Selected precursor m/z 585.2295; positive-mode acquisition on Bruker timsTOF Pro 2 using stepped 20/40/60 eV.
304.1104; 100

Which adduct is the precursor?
[2M+Na]+
Best-fit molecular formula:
C13H19N3O2S
Which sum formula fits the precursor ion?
C26H38N6NaO4S2+
